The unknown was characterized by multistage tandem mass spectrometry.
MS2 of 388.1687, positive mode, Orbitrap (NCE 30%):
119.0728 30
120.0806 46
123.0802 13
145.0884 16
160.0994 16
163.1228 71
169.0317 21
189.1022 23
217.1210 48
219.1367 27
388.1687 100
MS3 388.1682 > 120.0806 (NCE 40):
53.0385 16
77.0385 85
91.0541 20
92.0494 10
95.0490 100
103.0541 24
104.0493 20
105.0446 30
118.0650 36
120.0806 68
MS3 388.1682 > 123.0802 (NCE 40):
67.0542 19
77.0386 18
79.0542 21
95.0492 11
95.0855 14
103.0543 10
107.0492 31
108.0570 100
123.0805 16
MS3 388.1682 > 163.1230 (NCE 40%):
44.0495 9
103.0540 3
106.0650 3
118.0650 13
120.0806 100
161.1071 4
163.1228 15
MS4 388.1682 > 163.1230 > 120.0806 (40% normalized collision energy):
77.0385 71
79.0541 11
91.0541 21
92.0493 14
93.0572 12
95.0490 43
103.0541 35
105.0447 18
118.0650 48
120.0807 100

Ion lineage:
C20H26N3O3S+ -(C12H16N2O3S)-> C8H10N+
C20H26N3O3S+ -(C10H11NO3S)-> C10H15N2+ -(C2H5N)-> C8H10N+
Adduct	[M+H]+
Formula	C20H25N3O3S
Smiles	Cc1ccc(C)c(S(=O)(=O)NCC(=O)N2CCN(c3ccccc3)CC2)c1
